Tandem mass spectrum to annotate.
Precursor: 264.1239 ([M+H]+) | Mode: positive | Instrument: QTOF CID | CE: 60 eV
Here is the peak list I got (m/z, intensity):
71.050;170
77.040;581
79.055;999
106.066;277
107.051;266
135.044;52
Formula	C14H17NO4
Smiles	O=C(CC1CCCO1)NC(C(=O)O)c1ccccc1
Name	2-[2-(oxolan-2-yl)acetamido]-2-phenylacetic acid
